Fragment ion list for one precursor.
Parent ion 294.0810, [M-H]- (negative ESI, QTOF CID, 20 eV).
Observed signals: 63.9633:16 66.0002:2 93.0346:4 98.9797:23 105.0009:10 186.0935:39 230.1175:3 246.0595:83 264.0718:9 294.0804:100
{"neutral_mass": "295.0878", "precursor_ion": "C14H16NO4S-", "fragments": "264.0718 C13H14NO3S-, 246.0595 C13H12NO2S-, 230.1175 C14H16NO2-, 186.0935 C12H12NO-, 105.0009 C3H5O2S-, 98.9797 C3HNOS-, 93.0346 C6H5O-, 63.9633 O2S-", "formula": "C14H17NO4S", "rdbe": "7", "groups": "amide, benzene ring", "smiles": "O=C(NC1CCCOc2ccccc21)C1CS(=O)(=O)C1"}
